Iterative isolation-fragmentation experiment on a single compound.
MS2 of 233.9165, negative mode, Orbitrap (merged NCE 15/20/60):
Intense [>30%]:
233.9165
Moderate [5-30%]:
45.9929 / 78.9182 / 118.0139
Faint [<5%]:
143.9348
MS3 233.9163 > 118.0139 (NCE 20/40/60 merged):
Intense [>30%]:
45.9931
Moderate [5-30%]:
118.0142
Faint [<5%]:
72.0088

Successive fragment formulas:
C3H6BrClNO4- -(BrClH2)-> C3H4NO4-
- Which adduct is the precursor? [M+Cl]-
- What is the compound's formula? C3H6BrNO4
- What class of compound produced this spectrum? Organic nitro compounds
- Proposed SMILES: O=[N+]([O-])C(Br)(CO)CO
- Which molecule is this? bronopol
